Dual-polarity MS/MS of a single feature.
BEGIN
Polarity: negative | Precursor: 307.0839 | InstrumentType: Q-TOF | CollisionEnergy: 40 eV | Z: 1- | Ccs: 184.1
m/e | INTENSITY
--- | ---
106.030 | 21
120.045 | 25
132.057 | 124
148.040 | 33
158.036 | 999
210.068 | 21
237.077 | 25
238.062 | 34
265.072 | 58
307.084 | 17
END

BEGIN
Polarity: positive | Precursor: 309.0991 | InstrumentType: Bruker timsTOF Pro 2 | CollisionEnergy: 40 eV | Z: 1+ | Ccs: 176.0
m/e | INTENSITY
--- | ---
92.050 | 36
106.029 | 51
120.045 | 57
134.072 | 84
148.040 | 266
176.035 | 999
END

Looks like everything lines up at 308.0912 from 307.0839 as [M-H]-, 308.0918 from 309.0991 as [M+H]+ neutral.
FORMULA	C16H12N4O3
FRAGMENTS	from the [M-H]- precursor, 265.072 C14H9N4O2-; 158.036 C8H4N3O-; 148.040 C8H6NO2-; 132.057 C7H6N3-
SMILES	O=C1COc2cc(C(=O)Nc3nc4ccccc4[nH]3)ccc2N1
NAME	N-(1H-1,3-benzodiazol-2-yl)-3-oxo-3,4-dihydro-2H-1,4-benzoxazine-7-carboxamide
